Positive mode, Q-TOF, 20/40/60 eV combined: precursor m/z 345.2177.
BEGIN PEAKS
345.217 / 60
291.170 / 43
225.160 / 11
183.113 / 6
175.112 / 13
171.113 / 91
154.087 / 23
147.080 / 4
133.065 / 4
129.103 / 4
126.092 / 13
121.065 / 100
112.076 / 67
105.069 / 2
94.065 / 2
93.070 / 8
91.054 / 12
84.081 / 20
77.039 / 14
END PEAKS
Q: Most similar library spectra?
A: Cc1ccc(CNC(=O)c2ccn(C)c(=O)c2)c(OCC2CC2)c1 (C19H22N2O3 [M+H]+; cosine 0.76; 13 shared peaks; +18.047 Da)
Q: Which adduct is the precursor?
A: [M+H]+
Q: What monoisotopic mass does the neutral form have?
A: 344.2100
Q: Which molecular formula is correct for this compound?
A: C20H28N2O3
Q: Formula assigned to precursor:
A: C20H29N2O3+
Q: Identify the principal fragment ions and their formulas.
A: 171.113 C8H15N2O2+; 121.065 C8H9O+; 112.076 C6H10NO+
Q: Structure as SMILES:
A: C1(C(=O)NCc2ccc(C)cc2OCC2CC2)CCN(C(C)=O)CC1
